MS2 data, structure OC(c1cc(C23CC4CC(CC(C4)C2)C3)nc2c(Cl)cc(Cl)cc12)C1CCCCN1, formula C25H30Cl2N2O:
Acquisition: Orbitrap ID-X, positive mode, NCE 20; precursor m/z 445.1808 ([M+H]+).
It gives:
84.0804 ... 9 <C5H10N+>, 362.1078 ... 2 <C20H22Cl2NO+>, 427.1735 ... 5, 445.1812 ... 100 <C25H31Cl2N2O+>
